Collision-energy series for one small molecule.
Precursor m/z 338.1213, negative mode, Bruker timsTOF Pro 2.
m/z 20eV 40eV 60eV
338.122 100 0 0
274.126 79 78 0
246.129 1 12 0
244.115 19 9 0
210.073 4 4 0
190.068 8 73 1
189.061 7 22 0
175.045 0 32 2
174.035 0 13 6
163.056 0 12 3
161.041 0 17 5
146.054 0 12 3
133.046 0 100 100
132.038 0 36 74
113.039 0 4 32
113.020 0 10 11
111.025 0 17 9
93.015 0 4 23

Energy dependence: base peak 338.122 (C17H18F2NO4-) at low CE -> 133.046 (C9H6F-) at high CE.
adduct: [M-H]-
fragments: 246.129 C15H17FNO-; 244.115 C15H15FNO-; 190.068 C11H9FNO-; 163.056 C10H8FO-; 161.041 C10H6FO-; 146.054 C10H7F-; 133.046 C9H6F-; 132.038 C9H5F-
formula: C17H19F2NO4
smiles: O=C(O)CN(C(=O)C1CC1c1c(F)cccc1F)C1CCOCC1
